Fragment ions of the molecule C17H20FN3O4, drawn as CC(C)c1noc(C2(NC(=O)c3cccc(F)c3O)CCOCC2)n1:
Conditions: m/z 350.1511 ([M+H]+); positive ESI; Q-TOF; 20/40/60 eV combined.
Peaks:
m/z | Abundance | assignment
78.0339 | 0.05 | C5H4N+
83.0294 | 0.14 | C5H4F+
100.0760 | 0.42 | C5H10NO+
111.0244 | 0.09 | C6H4FO+
123.0561 | 0.11 | 
139.0197 | 1.00 | C7H4FO2+
156.0461 | 0.10 | C7H7FNO2+
165.1029 | 0.06 | 
195.1137 | 0.25 | 
212.1398 | 0.11 | C10H18N3O2+
238.0881 | 0.08 | C12H13FNO3+
350.1515 | 0.19 | C17H21FN3O4+
